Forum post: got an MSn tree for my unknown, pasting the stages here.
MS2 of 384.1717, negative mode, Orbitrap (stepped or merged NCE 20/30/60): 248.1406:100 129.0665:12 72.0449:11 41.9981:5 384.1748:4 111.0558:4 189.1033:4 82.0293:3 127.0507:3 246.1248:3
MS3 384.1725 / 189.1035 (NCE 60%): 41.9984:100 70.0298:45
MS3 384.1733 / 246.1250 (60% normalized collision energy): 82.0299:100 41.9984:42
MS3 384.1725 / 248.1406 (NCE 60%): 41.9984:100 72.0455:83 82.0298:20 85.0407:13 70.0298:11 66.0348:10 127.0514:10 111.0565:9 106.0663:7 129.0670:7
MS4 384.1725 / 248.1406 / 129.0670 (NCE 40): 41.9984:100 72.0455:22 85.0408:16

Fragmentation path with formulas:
C21H23FN3O3-, minus C10H10FNO2 gives C11H13N2O-
C21H23FN3O3-, minus C8H7FO gives C13H16N3O2-
C21H23FN3O3-, minus C8H5FO gives C13H18N3O2-, minus C8H9N gives C5H9N2O2-
adduct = [M-H]-
formula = C21H24FN3O3
smiles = CCc1cnccc1CNC(=O)C1CC(O)CN1C(=O)Cc1ccccc1F
